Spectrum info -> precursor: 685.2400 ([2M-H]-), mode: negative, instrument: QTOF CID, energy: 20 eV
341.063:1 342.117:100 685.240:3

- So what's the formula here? C19H21NO3S
- Top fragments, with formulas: 342.117 C19H20NO3S-
